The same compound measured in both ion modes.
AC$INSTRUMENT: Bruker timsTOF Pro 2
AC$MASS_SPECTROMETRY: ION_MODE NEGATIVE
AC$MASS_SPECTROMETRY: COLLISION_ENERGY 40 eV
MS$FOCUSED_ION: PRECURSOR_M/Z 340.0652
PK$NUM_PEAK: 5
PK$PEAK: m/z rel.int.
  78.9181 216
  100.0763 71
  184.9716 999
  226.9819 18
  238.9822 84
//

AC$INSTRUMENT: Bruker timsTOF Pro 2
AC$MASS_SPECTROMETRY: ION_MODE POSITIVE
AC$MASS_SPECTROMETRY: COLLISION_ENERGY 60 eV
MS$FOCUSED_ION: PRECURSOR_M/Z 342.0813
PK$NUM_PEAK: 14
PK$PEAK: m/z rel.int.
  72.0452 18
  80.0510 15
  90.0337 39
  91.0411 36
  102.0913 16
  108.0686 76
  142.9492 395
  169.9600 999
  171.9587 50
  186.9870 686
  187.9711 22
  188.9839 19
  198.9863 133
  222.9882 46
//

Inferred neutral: 341.0725 from 340.0652 as [M-H]-; 341.0740 from 342.0813 as [M+H]+
Formula: C14H20BrN3O2
Fragments: from the [M-H]- precursor, 238.9822 C9H8BrN2O-, 184.9716 C6H6BrN2-, 100.0763 C5H10NO-, 78.9181 Br-
Smiles: Cc1nc(NC(=O)CCNC(=O)C(C)(C)C)ccc1Br
